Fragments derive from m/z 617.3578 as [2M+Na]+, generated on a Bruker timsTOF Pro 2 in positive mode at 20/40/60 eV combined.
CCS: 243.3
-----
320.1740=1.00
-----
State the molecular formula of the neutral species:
C18H23N3O
Can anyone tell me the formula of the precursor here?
C36H46N6NaO2+
Exercise: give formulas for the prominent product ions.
320.1740 C18H23N3NaO+
